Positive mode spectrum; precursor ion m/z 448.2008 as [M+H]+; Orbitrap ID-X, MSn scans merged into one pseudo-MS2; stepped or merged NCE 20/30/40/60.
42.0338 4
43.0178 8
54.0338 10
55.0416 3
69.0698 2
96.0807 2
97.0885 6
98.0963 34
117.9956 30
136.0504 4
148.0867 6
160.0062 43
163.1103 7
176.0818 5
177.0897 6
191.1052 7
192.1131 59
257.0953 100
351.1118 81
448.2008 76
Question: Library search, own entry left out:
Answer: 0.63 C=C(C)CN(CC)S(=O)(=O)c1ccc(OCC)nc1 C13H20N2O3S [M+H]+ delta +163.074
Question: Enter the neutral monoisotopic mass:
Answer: 447.1940
Question: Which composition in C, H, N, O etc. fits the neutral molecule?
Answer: C21H29N5O4S
Question: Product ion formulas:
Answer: 257.0953 C11H17N2O3S+, 192.1131 C10H14N3O+, 163.1103 C9H13N3+, 160.0062 C5H6NO3S+, 117.9956 C3H4NO2S+, 98.0963 C6H12N+, 54.0338 C3H4N+, 43.0178 C2H3O+
Question: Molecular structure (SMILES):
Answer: C(C)(C)(C)c1cn2nc(OCC3CCN(S(=O)(=O)c4c(C)noc4C)CC3)ccc2n1
